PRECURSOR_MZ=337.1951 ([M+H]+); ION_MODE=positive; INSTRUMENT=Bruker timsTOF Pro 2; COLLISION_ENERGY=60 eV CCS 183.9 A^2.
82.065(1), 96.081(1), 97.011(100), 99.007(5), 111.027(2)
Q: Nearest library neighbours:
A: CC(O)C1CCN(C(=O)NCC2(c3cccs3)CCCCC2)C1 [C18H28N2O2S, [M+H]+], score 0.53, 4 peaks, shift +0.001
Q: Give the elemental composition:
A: C18H28N2O2S
Q: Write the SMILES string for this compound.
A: CC(C)CC(NC(=O)N1CCOC(C)(C2CC2)C1)c1cccs1
